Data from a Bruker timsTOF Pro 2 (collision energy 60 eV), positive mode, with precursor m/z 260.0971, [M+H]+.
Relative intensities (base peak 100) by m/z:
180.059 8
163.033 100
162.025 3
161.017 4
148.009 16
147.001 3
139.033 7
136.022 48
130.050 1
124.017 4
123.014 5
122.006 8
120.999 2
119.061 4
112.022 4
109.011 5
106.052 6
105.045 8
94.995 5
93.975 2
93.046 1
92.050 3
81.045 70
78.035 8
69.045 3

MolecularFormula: C12H13N5S. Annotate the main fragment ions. 163.033 C8H7N2S+; 148.009 C7H4N2S+; 81.045 C4H5N2+. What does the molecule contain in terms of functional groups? thiophene; imidazole; pyrimidine. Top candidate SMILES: Cc1nc(NCc2ncc[nH]2)c2c(C)csc2n1.
